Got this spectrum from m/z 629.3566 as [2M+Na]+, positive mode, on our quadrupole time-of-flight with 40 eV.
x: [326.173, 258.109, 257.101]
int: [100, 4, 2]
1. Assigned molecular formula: C18H25NO3
2. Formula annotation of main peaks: 326.173 C18H25NNaO3+; 258.109 C13H17NNaO3+
3. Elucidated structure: COc1cccc(CNC(=O)C2CCC2)c1OC1CCCC1
